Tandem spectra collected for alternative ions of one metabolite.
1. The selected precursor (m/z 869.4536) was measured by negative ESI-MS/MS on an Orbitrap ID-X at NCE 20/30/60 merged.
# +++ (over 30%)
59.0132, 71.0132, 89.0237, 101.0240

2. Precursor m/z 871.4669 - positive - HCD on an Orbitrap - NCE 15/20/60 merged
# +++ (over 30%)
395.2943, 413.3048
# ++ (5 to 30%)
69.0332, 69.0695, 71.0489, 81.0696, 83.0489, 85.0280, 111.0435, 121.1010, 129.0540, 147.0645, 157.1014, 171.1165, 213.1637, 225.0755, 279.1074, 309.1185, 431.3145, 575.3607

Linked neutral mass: 870.4609 from 869.4536 as [M-H]-, 870.4596 from 871.4669 as [M+H]+
FORMULA: C44H70O17
FRAGMENTS: from the [M+H]+ precursor, 413.3048 C27H41O3+; 395.2943 C27H39O2+; 129.0540 C6H9O3+; 85.0280 C4H5O2+; 71.0489 C4H7O+
SMILES: CC1CCC2(OC1)OC1CC3C4CC=C5CC(OC6OC(CO)C(OC7OCC(O)C(O)C7O)C(O)C6OC6OC(C)C(O)C(O)C6O)CCC5(C)C4CCC3(C)C1(O)C2C
NAME: 17-Hydroxy sprengerinin C
